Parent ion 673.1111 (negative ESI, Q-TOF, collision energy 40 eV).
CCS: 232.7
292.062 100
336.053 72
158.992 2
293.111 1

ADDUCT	[2M-H]-
FORMULA	C13H14F3NO4S
FRAGMENTS	292.062 C12H13F3NO2S-
SMILES	CC1(CC(F)F)CN(S(=O)(=O)c2ccc(C(=O)O)cc2F)C1
